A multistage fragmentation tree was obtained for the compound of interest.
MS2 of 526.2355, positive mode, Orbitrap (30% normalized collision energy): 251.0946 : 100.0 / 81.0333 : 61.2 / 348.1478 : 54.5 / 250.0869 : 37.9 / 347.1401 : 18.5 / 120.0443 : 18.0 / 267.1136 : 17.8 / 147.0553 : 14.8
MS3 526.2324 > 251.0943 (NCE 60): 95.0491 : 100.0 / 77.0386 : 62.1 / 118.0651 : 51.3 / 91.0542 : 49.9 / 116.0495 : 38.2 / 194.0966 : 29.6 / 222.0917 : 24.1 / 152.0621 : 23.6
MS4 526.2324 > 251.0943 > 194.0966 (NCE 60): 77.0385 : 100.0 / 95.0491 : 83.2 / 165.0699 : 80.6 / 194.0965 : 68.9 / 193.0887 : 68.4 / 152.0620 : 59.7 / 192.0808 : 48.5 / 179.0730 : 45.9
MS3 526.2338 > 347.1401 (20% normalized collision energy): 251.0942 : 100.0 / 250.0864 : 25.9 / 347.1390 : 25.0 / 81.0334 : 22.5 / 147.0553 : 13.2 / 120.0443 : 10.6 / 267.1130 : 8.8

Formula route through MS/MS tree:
C31H32N3O5+ -(C15H19N2O3)-> C16H13NO2+ -(C2HO2)-> C14H12N+
C31H32N3O5+ -(C10H13NO2)-> C21H19N2O3+
Adduct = [M+H]+
Formula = C31H31N3O5
Smiles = COc1ccc(C2Nc3ccccc3C(=O)N2Cc2ccco2)cc1COc1c(C)cc(NC(C)=O)cc1C
